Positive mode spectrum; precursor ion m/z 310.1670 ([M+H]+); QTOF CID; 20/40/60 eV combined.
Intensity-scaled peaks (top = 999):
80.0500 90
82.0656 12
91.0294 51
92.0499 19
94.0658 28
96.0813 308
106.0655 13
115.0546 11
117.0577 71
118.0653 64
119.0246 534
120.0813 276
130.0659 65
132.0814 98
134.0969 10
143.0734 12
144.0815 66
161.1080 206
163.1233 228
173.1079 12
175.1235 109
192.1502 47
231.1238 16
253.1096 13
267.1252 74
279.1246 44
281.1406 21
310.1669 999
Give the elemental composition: C17H19N5O
Present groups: amide, tertiary amine, nitrile, pyridine, pyrrolidine
2D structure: N(CC1CCN(C)C1c1cccnc1)C(=O)c1c[nH]c(C#N)c1
Compound: 5-cyano-N-{[(2R,3S)-1-methyl-2-(pyridin-3-yl)pyrrolidin-3-yl]methyl}-1H-pyrrole-3-carboxamide
